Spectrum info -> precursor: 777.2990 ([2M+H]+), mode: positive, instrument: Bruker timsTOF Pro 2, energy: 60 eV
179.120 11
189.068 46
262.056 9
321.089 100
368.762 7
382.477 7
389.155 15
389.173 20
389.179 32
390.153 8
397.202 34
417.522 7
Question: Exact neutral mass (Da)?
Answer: 388.1457
Question: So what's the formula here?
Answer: C20H24N2O4S
Question: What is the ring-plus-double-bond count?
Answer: 10
Question: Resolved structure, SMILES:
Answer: CS(=O)(=O)c1cccc(Oc2ncccc2CNC2COC3(CCC3)C2)c1
